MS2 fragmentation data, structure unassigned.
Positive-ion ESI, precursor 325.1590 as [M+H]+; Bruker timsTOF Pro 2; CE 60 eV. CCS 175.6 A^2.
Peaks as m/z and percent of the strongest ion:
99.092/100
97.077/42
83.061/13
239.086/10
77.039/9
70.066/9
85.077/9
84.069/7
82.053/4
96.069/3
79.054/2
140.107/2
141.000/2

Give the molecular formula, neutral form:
C16H24N2O3S
What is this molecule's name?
1-(benzenesulfonyl)-4-[2-(oxolan-2-yl)ethyl]piperazine
Report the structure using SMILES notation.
c1ccccc1S(=O)(=O)N1CCN(CCC2CCCO2)CC1
